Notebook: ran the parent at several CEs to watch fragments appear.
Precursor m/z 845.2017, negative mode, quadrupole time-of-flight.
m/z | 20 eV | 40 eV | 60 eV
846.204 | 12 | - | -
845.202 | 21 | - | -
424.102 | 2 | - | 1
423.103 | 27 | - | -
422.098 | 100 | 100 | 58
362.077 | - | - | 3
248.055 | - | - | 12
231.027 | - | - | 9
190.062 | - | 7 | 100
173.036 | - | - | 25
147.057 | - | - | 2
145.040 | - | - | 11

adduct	[2M-H]-
fragments	190.062 C9H8N3O2-, 173.036 C9H5N2O2-, 145.040 C8H5N2O-
formula	C19H16F3N3O5
smiles	O=C(O)CC(NC(=O)Cn1c(=O)[nH]c2ccccc21)c1ccc(OC(F)(F)F)cc1
name	3-[2-(2-oxo-2,3-dihydro-1H-1,3-benzodiazol-1-yl)acetamido]-3-[4-(trifluoromethoxy)phenyl]propanoic acid
